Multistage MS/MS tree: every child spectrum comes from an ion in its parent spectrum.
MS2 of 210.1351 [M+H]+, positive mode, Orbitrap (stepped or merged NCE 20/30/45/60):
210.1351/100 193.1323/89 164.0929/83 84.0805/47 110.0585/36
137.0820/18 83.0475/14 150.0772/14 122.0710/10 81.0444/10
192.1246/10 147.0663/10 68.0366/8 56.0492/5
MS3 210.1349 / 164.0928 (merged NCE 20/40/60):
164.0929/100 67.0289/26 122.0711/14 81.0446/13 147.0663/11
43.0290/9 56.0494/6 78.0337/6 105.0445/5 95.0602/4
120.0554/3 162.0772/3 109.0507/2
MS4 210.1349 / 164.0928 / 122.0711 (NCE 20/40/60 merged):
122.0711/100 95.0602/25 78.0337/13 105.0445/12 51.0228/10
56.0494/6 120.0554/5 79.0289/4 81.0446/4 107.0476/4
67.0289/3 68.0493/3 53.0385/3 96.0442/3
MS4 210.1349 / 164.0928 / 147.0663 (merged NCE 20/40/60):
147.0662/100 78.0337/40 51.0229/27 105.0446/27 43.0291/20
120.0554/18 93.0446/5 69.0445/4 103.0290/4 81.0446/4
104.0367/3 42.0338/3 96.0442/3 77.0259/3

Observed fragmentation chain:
C9H16N5O+, minus C2H6O gives C7H10N5+, minus CH2N2 gives C6H8N3+
C9H16N5O+, minus C2H6O gives C7H10N5+, minus H3N gives C7H7N4+
formula: C9H15N5O
class: Amines
smiles: N=c1nc(N2CCCCC2)cc(N)n1O
name: minoxidil
